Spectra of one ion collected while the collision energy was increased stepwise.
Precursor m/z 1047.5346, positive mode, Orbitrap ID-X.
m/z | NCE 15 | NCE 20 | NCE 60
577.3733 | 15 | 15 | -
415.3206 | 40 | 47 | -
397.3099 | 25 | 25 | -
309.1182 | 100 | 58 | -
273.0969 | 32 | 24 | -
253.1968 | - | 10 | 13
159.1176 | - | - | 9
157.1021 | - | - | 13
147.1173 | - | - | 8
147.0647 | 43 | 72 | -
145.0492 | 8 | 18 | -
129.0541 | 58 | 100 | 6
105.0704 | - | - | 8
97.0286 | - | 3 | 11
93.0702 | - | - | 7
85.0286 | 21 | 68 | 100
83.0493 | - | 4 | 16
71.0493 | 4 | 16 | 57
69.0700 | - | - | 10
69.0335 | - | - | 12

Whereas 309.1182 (C12H21O9+) is the most intense fragment under gentle conditions, 85.0286 (C4H5O2+) prevails under harsh ones.
What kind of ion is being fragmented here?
[M+H]+
Which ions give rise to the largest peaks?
415.3206 C27H43O3+; 397.3099 C27H41O2+; 309.1182 C12H21O9+; 253.1968 C19H25+; 147.0647 C6H11O4+; 145.0492 C6H9O4+; 129.0541 C6H9O3+; 97.0286 C5H5O2+
Best-fit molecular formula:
C51H82O22
Name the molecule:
Zingiberen newsaponin
Annotated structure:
CC1CCC2(OC1)OC1CC3C4CC=C5CC(OC6OC(CO)C(OC7OC(CO)C(O)C(OC8OC(CO)C(O)C(O)C8O)C7O)C(O)C6OC6OC(C)C(O)C(O)C6O)CCC5(C)C4CCC3(C)C1C2C
Typical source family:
Zygophyllaceae
